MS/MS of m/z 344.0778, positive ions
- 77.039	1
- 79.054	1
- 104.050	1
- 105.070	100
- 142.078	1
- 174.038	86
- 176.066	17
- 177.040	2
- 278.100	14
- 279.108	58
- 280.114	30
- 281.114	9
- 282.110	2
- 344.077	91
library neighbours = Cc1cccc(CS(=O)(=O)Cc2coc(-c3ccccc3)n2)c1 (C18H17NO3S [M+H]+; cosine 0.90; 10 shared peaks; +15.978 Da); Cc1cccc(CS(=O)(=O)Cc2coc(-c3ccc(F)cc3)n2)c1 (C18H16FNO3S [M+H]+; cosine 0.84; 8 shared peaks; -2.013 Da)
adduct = [M+H]+
candidate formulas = C18H17NO2S2 (+1.3 ppm), C15H18FNO3S2 (-2.0 ppm), C8H10ClF4N9 (+6.2 ppm), C12H22ClNO4S2 (+7.7 ppm); 90 CHNOPSFCl formulas within 10 ppm
formula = C18H17NO2S2
smiles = Cc1cccc(CS(=O)(=O)Cc2csc(-c3ccccc3)n2)c1
instrument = Bruker timsTOF Pro 2
collision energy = 20 eV
ccs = 173.9
